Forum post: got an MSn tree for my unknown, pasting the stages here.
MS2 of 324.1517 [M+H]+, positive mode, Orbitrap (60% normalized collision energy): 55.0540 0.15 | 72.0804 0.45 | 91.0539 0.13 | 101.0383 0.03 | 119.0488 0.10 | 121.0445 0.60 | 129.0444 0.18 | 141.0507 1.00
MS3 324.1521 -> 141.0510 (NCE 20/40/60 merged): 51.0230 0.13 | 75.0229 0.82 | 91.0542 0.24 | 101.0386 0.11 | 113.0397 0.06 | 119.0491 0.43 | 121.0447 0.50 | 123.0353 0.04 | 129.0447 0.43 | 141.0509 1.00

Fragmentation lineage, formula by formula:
C16H20F2N3O2+ -(C8H13N3O2)-> C8H7F2+
Molecular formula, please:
C16H19F2N3O2
Structure, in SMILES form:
Cc1noc(C(NC(=O)C(C)c2c(F)cccc2F)C(C)C)n1
